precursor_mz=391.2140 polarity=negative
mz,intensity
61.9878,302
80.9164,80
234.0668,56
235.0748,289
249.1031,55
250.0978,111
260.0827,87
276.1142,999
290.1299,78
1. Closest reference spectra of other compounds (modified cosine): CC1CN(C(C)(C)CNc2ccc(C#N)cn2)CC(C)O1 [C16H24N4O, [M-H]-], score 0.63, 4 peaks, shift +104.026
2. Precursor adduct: [M-H]-
3. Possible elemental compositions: C23H28N4O2 (+0.1 ppm), C15H32N6O4S (+1.8 ppm), C18H29ClN8 (+2.3 ppm), C17H34Cl2N6 (-2.4 ppm); 28 CHNOPSFCl formulas within 5 ppm
4. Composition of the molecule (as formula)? C23H28N4O2
5. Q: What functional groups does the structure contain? methoxy; tertiary amine; benzene ring; morpholine; pyrimidine
6. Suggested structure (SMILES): CCC(CN1CCOCC1)Nc1nc(-c2ccc(OC)cc2)nc2ccccc12
7. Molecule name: 2-(4-METHOXYPHENYL)-N-[1-(MORPHOLIN-4-YL)BUTAN-2-YL]QUINAZOLIN-4-AMINE
8. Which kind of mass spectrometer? Orbitrap ID-X
9. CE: NCE 60
